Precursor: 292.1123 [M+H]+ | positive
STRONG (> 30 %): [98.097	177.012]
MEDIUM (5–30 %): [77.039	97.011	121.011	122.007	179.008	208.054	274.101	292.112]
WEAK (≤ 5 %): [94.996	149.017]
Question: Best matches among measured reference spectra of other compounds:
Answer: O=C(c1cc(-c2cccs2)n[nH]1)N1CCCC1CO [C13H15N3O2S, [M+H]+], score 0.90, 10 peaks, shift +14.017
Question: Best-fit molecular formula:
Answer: C14H17N3O2S
Question: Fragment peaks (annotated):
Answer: 274.101 C14H16N3OS+; 208.054 C9H10N3OS+; 177.012 C8H5N2OS+; 98.097 C6H12N+; 77.039 C6H5+
Question: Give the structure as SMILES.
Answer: CN(C(=O)c1cc(-c2cccs2)n[nH]1)C1CCCC1O
Question: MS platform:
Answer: Bruker timsTOF Pro 2
Question: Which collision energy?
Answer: 20/40/60 eV combined
Question: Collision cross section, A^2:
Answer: 168.0
